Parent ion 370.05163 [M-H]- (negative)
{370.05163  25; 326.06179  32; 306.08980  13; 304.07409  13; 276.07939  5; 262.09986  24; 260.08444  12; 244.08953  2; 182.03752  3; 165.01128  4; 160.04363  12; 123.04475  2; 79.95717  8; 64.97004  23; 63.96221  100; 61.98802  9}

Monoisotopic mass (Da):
371.0594
Formula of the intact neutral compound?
C16H18ClNO5S
Fragmentation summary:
326.06179 C15H17ClNO3S-; 306.08980 C16H17ClNO3-; 304.07409 C16H15ClNO3-; 262.09986 C15H17ClNO-; 260.08444 C15H15ClNO-; 160.04363 C6H10NO2S-; 64.97004 HO2S-; 63.96221 O2S-
Name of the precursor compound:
2-[3-(2-chlorophenyl)propanoyl]-5,5-dioxo-5lambda6-thia-2-azaspiro[3.4]octane-8-carboxylic acid
Deduced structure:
O=C(O)C1CCS(=O)(=O)C12CN(C(=O)CCc1ccccc1Cl)C2
Instrument:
Orbitrap ID-X, MSn scans merged into one pseudo-MS2
Energy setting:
merged NCE 20/30/40/60
